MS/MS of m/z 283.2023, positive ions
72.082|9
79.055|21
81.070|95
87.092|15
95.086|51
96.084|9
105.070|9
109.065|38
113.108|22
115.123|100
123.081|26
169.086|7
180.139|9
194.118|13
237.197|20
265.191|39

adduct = [M+H]+
neutral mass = 282.1943
candidate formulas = C15H26N2O3 (+2.4 ppm), C10H27ClN6O (+5.4 ppm), C15H29ClF2 (+8.6 ppm); 10 CHNOPSFCl formulas within 10 ppm
formula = C15H26N2O3
smiles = O=C(O)CC1(CC(=O)N2CCCN(C)CC2)CCCC1
instrument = Bruker timsTOF Pro 2
collision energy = 40 eV
ccs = 164.3
